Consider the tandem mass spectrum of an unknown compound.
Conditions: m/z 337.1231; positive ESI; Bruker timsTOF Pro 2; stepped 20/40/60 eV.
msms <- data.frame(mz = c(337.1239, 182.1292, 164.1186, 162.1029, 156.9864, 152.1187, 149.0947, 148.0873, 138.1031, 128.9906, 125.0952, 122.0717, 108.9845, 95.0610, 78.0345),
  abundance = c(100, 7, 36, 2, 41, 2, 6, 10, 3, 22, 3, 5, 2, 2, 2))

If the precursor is [M+H]+, then M = 337.1231 - 1.0073 = 336.1158 Da.
10 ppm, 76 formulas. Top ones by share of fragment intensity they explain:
C12H19F2N4O3P -1.4 ppm, 100%
C16H18ClFN4O +1.5 ppm, 100%
C13H19ClF2N4O2 -1.9 ppm, 100%
C15H18FN4O2P +2.0 ppm, 100%
C12H19F2N4O3P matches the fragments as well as C16H18ClFN4O; still, the formula is C16H18ClFN4O (+1.5 ppm, RDBE 9).
Assign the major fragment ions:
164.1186 C9H14N3+, loss of C7H5ClFNO
156.9864 C7H3ClFO+, loss of C9H16N4
148.0873 C8H10N3+, loss of C8H9ClFNO
138.1031 C7H12N3+, loss of C9H7ClFNO
128.9906 C6H3ClF+, loss of C10H16N4O
122.0717 C6H8N3+, loss of C10H11ClFNO
These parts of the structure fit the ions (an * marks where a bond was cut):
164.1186 *C1CCc2nc(C(C)C)nn2C1
156.9864 *C(=O)c1cc(F)cc(Cl)c1
128.9906 *c1cc(F)cc(Cl)c1
Everything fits CC(C)c1nc2n(n1)CC(NC(=O)c1cc(F)cc(Cl)c1)CC2, a C16H18ClFN4O molecule.
